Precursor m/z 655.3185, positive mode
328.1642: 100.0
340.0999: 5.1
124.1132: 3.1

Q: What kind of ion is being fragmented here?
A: [2M+H]+
Q: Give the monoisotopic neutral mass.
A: 327.1558
Q: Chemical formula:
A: C16H20F3N3O
Q: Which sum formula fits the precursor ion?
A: C32H41F6N6O2+
Q: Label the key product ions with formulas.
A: 124.1132 C8H14N+
Q: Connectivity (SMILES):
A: NC1CC12CCC(NC(=O)Cc1cnccc1C(F)(F)F)CC2
Q: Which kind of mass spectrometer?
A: Bruker timsTOF Pro 2
Q: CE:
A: 20 eV
Q: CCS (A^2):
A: 238.0
